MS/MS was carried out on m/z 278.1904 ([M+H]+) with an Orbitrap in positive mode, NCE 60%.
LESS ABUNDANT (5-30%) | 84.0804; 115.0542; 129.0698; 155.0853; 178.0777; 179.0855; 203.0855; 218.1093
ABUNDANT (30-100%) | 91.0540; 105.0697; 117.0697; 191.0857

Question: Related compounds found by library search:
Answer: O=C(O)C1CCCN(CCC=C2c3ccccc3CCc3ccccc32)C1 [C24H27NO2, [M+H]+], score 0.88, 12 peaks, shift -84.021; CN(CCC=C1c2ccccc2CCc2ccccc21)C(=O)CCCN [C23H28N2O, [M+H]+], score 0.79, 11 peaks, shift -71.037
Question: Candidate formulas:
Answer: C20H23N (+0.3 ppm), C10H21F2N7 (+1.7 ppm), C12H27N3O2S (+2.6 ppm), C17H24FNO (-3.9 ppm)
Question: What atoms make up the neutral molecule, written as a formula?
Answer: C20H23N
Question: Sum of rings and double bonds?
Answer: 10
Question: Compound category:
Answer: Benzenoids > Dibenzocycloheptenes
Question: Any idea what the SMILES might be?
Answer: CN(C)CCC=C1c2ccccc2CCc2ccccc21
Question: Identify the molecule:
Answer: amitriptyline
